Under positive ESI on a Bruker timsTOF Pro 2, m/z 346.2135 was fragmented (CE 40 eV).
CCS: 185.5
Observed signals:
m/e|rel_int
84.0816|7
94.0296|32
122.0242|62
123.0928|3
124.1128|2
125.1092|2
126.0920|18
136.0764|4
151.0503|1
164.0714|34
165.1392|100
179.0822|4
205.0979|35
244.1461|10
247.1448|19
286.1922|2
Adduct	[M+H]+
Fragments	205.0979 C11H13N2O2+; 165.1392 C10H17N2+; 164.0714 C9H10NO2+; 122.0242 C6H4NO2+; 94.0296 C5H4NO+
Formula	C19H27N3O3
Rdbe	8
Smiles	CC(=O)N(CC1CCCN1C(=O)c1cncc(OC(C)C)c1)C1CC1
Name	N-cyclopropyl-N-({1-[5-(propan-2-yloxy)pyridine-3-carbonyl]pyrrolidin-2-yl}methyl)acetamide
